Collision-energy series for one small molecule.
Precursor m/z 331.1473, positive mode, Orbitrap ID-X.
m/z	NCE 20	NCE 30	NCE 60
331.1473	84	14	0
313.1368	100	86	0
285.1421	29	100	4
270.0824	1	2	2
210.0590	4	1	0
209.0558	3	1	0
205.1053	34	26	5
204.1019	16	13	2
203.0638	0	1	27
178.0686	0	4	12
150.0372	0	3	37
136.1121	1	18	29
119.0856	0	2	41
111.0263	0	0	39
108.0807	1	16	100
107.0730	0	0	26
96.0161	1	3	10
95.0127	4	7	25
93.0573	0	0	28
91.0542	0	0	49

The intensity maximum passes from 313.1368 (C18H21N2OS+) at low energy to 108.0807 (C7H10N+) at high energy.
{"adduct": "[M+H]+", "fragments": "313.1368 C18H21N2OS+; 285.1421 C17H21N2S+; 203.0638 C11H11N2S+; 178.0686 C10H12NS+; 150.0372 C8H8NS+; 108.0807 C7H10N+; 107.0730 C7H9N+; 95.0127 C5H3O2+", "formula": "C18H22N2O2S", "class": "Benzene and substituted derivatives / Aniline and substituted anilines", "smiles": "CCCC1CC(C)(c2csc(Nc3ccc(C)cc3)n2)OC1=O"}
